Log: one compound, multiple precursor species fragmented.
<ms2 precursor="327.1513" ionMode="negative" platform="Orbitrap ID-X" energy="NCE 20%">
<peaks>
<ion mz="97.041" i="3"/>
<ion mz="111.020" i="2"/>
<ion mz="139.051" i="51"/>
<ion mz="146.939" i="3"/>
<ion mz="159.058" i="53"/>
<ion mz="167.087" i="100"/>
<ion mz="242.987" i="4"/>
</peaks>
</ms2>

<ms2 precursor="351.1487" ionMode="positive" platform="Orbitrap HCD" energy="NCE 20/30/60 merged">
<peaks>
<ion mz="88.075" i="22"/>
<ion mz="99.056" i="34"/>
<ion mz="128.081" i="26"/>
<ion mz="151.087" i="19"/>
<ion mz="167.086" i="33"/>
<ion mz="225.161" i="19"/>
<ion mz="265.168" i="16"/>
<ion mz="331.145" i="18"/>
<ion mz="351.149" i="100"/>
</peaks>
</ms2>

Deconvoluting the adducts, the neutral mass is 328.1586 from 327.1513 as [M-H]-, 328.1595 from 351.1487 as [M+Na]+.
What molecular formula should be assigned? C19H21FN2O2. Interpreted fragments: from the [M-H]- precursor, 167.087 C13H11-; 159.058 C6H8FN2O2-; 139.051 C6H7N2O2-; 97.041 C4H5N2O-. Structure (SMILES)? CC(NC(=O)C(c1ccccc1)c1ccccc1)C(=O)NCCF.
